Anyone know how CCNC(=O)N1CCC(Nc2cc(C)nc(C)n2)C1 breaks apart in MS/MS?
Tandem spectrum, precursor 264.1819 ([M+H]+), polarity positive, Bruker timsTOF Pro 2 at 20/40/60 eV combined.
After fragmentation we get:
above 30% of base peak	124.0873 [C6H10N3+], 193.1451 [C10H17N4+], 219.1245 [C11H15N4O+], 264.1824 [C13H22N5O+]
5-30%	83.0609 [C4H7N2+], 148.0878 [C8H10N3+], 150.0666, 176.1187 [C10H14N3+]
Ion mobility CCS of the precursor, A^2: 167.0
